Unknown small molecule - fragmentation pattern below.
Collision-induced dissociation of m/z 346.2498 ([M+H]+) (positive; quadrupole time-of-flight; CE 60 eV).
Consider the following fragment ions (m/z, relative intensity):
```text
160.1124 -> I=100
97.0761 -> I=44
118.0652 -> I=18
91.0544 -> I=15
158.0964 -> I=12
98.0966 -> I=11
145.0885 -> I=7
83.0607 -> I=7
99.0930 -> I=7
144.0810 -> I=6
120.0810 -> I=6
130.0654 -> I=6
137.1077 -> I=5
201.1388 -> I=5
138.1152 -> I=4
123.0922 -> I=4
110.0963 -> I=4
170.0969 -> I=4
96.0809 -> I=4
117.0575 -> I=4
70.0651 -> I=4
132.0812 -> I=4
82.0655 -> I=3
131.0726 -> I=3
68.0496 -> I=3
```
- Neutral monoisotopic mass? 345.2416
- Determine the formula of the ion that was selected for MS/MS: C20H32N3O2+
- Anyone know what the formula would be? C20H31N3O2
- Structural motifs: lactam, alcohol, tertiary amine, benzene ring, piperazine
- What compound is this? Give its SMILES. Cc1ccc(N2CCCC(N3CCN(CC(C)(C)O)CC3)C2=O)cc1
